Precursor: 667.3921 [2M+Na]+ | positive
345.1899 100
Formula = C16H26N4O3
Fragments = 345.1899 C16H26N4NaO3+
Rdbe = 6
Instrument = Bruker timsTOF Pro 2
Collision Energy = 20 eV
Ccs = 251.7
